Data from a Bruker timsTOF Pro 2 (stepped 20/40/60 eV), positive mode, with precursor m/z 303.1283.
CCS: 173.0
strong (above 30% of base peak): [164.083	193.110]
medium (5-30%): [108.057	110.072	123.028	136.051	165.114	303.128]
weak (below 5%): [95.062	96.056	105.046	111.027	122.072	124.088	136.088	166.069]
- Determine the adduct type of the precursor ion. [M+H]+
- Which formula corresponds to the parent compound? C15H18N4OS
- Compound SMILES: c1nn(C)cc1N1CCC(N2CCc3sccc3C2)C1=O
- Name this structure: 1-(1-methyl-1H-pyrazol-4-yl)-3-{4H,5H,6H,7H-thieno[3,2-c]pyridin-5-yl}pyrrolidin-2-one
